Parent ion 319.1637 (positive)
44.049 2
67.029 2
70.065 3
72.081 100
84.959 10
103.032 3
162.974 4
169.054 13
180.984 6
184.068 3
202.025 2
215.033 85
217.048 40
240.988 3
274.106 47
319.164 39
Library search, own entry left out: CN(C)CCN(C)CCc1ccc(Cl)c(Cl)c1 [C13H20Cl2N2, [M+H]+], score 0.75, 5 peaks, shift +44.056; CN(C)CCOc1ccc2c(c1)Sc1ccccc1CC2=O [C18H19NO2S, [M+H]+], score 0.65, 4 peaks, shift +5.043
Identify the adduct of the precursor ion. [M+H]+
Formula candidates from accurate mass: C18H23FN2S (-0.5 ppm), C13H26F3O3P (-2.3 ppm), C14H26ClF3O2 (-2.9 ppm), C9H23FN4O7 (+4.2 ppm), C20H24ClF (+4.3 ppm); 17 CHNOPSFCl formulas within 5 ppm
Chemical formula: C18H23FN2S
Identify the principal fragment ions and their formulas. 274.106 C16H17FNS+, 215.033 C13H8FS+, 72.081 C4H10N+
Which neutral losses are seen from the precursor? C2H7N (dimethylamine or ethylamine) to 274.106
Ring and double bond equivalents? 8
Contained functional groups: tertiary amine, benzene ring, aryl fluoride
Suggested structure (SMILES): CN(C)CCN(C)Cc1ccccc1Sc1ccccc1F
Which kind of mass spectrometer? Orbitrap ID-X
CE: stepped or merged NCE 20/30/60
